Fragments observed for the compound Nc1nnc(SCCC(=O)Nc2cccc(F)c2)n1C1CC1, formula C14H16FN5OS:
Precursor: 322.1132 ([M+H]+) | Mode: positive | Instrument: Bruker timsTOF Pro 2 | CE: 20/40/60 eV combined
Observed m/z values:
112.056 12 C6H7FN+
116.015 12
124.056 3 C7H7FN+
157.055 100 C5H9N4S+
159.050 5
166.066 9 C9H9FNO+
169.055 5
211.065 71 C8H11N4OS+
213.062 4
Collision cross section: 174.5
